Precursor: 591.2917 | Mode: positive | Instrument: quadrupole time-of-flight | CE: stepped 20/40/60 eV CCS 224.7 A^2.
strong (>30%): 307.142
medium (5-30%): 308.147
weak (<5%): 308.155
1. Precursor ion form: [2M+Na]+
2. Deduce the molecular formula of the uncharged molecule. C17H20N2O2
